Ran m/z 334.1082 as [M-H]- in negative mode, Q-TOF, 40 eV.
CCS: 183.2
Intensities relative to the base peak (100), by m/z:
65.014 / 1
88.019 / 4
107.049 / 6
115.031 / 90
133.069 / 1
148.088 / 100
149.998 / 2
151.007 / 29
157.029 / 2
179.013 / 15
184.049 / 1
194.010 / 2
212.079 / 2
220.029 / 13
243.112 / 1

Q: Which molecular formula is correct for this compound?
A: C15H18ClN5O2
Q: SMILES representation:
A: CC1(C)CC(NC(=O)c2ccc(-n3cnnn3)cc2Cl)CCO1
Q: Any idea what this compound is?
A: 2-chloro-N-(2,2-dimethyloxan-4-yl)-4-(1H-1,2,3,4-tetrazol-1-yl)benzamide
